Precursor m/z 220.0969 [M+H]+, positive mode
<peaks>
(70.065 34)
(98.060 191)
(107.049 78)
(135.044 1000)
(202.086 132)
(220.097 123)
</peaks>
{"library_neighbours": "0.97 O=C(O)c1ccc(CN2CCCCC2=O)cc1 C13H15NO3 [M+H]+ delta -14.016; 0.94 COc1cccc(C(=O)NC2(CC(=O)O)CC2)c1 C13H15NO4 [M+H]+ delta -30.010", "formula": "C12H13NO3", "smiles": "O=C(O)c1ccc(CN2CCCC2=O)cc1", "instrument": "Orbitrap ID-X", "collision_energy": "30% (normalized)"}
